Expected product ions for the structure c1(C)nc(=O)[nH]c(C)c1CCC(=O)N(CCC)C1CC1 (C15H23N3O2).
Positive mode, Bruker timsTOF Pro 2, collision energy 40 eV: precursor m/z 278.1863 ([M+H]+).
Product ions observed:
MZ:179.0824 rel_int:215 ann:C9H11N2O2+
MZ:151.0878 rel_int:43 ann:C8H11N2O+
MZ:137.0715 rel_int:999 ann:C7H9N2O+
MZ:100.1129 rel_int:81 ann:C6H14N+
MZ:96.0453 rel_int:46 ann:C5H6NO+
MZ:95.0619 rel_int:37 ann:C5H7N2+
MZ:94.0660 rel_int:41 ann:C6H8N+
Collision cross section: 168.7
